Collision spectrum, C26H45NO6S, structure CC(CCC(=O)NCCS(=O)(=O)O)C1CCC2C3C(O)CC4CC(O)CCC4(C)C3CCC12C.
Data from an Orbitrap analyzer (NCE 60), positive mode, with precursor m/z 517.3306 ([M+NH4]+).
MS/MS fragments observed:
**tall (>30%)** 126.022
**medium (5-30%)** 81.070, 93.070, 95.086, 105.070, 107.086, 109.101, 119.086, 121.101, 133.102, 135.117, 145.102, 147.117, 159.118, 161.133, 201.165
